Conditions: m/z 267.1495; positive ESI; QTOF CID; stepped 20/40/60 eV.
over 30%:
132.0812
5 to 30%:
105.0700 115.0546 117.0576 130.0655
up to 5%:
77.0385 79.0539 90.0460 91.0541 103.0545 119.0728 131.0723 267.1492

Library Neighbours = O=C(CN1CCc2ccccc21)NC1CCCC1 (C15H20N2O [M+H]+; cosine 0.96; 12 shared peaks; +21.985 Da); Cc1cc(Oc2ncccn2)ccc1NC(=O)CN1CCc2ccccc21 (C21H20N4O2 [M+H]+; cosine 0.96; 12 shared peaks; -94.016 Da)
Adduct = [M+H]+
Formula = C17H18N2O
Fragments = 132.0812 C9H10N+, 131.0723 C9H9N+, 130.0655 C9H8N+, 117.0576 C8H7N+, 115.0546 C9H7+, 105.0700 C8H9+, 77.0385 C6H5+
Groups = amide, aniline nitrogen, benzene ring
Smiles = C1CN(CC(=O)Nc2ccc(C)cc2)c2ccccc21
